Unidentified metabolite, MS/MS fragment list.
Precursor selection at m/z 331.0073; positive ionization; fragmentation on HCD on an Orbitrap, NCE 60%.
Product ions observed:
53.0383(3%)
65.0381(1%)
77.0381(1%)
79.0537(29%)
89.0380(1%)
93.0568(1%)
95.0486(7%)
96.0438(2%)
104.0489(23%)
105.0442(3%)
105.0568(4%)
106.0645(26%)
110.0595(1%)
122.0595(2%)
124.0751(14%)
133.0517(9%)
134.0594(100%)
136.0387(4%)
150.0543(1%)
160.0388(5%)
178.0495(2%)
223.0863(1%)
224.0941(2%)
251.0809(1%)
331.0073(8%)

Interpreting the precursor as [M+H]+ gives M = 331.0073 - 1.0073, i.e. 330.0000 Da.
Allowing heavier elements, C15H11BrN2O2 fits at -1.1 ppm (RDBE 11).
How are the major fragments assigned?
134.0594 C8H8NO+, loss of C7H4BrNO
133.0517 C8H7NO+, loss of C7H5BrNO
106.0645 C7H8N+, loss of C8H4BrNO2
104.0489 C7H6N+, loss of C8H6BrNO2
79.0537 C6H7+, loss of C9H5BrN2O2
Here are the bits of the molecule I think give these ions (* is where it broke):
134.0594 *c1cc2nc(C)ccc2o1
133.0517 *c1cc2nc(C)ccc2o1
79.0537 *c1cccc(*)c1
Result: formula C15H11BrN2O2, SMILES Cc1ccc2oc(C(=O)Nc3cccc(Br)c3)cc2n1
